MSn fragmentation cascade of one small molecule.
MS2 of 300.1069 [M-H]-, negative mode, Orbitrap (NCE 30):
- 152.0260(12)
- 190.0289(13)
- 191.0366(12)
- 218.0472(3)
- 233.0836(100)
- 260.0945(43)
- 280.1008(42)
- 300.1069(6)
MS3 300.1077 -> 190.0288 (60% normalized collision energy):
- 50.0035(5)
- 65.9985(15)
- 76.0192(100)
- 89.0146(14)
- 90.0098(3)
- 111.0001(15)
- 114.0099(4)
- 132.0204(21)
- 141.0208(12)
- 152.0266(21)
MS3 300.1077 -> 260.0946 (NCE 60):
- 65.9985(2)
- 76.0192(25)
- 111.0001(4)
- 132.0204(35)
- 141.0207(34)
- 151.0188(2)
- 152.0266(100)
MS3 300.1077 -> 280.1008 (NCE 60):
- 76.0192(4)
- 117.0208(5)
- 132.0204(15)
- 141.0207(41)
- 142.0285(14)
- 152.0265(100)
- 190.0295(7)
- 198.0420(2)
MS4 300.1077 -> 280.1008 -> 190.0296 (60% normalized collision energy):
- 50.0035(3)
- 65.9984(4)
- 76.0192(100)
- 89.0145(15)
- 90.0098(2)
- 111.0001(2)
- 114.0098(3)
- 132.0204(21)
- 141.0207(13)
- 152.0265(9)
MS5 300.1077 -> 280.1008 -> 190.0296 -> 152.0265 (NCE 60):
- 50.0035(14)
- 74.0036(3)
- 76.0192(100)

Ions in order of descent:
C12H13F3N5O- -(F2H2)-> C12H11FN5O-
C12H13F3N5O- -(FH)-> C12H12F2N5O-
What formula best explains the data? C12H14F3N5O. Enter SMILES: Cc1[nH]nc(C(F)(F)F)c1C(=O)Nc1cnn(C(C)C)c1.
